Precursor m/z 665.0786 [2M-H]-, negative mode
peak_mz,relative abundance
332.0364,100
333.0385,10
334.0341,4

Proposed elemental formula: C13H16ClNO5S
Instrument: Bruker timsTOF Pro 2
CE: 20 eV
Collision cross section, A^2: 235.2
